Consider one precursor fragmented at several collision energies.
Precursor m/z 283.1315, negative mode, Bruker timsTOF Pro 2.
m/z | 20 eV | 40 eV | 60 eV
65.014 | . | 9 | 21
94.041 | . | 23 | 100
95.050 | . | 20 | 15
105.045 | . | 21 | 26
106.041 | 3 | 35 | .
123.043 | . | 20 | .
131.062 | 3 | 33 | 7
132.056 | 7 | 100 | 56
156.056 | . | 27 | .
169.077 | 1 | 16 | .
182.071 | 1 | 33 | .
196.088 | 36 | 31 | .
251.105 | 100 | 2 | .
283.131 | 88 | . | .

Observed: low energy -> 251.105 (C13H11N6-) base peak; high energy -> 94.041 (C4H4N3-) base peak.
ADDUCT: [M-H]-
FRAGMENTS: 251.105 C13H11N6-, 196.088 C12H10N3-, 169.077 C11H9N2-, 156.056 C9H6N3-, 132.056 C7H6N3-, 131.062 C8H7N2-, 106.041 C5H4N3-, 105.045 C6H5N2-
FORMULA: C14H16N6O
SMILES: COC1CN(c2nccc(C)c2C#N)CC1c1c[nH]nn1
